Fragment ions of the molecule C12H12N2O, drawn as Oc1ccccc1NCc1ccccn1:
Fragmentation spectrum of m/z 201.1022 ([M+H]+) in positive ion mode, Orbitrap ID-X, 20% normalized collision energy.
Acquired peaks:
93.057 34% "C6H7N+"
94.065 6% "C6H8N+"
109.052 27% "C6H7NO+"
110.060 4% "C6H8NO+"
201.102 100% "C12H13N2O+"
